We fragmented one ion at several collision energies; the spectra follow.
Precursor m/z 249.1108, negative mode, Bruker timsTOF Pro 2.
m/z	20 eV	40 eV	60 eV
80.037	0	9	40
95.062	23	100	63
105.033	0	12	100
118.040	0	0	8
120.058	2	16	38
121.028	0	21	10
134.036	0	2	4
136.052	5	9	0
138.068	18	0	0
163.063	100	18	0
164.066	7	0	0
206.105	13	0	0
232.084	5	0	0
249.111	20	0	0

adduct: [M-H]-
fragments: 206.105 C9H12N5O-, 163.063 C7H7N4O-, 95.062 C5H7N2-, 80.037 C4H4N2-
formula: C10H14N6O2
smiles: CCc1cc(-c2nc(C(C)NC(N)=O)no2)n[nH]1
